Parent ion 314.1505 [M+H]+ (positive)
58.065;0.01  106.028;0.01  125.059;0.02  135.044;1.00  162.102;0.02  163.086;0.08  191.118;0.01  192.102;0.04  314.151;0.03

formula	C17H19N3O3
rdbe	10
groups	amide, methoxy, benzene ring, pyridine
smiles	COc1cccc(C(=O)NCCCNC(=O)c2ccncc2)c1
name	N-{3-[(3-methoxybenzoyl)amino]propyl}isonicotinamide
instrument	Orbitrap ID-X
collision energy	NCE 30%
